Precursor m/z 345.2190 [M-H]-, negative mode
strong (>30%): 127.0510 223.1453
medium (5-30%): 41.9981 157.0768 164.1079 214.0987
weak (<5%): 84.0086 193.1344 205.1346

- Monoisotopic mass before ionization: 346.2256
- Top-ranked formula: C20H30N2O3
- Top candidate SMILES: O=C(NC1COCC1NC(=O)C1CCC=CCC1)C1CCC=CCC1
- Which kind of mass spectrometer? Orbitrap ID-X
- Energy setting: NCE 45
